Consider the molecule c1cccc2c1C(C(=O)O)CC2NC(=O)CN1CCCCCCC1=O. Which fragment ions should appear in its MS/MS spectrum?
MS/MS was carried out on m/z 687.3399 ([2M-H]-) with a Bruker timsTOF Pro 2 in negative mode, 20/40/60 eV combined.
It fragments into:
# intense (> 30 %)
299.176 [C18H23N2O2-] / 343.166 [C19H23N2O4-]
# moderate (5–30 %)
183.113 [C9H15N2O2-] / 189.103 [C11H13N2O-]
CCS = 259.1
